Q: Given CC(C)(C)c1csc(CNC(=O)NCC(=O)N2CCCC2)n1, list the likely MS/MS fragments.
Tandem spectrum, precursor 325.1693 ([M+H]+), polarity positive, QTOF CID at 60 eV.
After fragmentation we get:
strong (>30%): 154.0693 113.0427 99.0270 84.0811 72.0812
medium (5-30%): 93.0704 155.0785 139.0460 79.0545 101.0348 108.0814 98.0605
